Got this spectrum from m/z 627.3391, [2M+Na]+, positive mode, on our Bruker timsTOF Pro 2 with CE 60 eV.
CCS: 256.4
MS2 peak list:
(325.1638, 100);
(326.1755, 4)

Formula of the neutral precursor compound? C16H22N4O2
Major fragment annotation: 325.1638 C16H22N4NaO2+
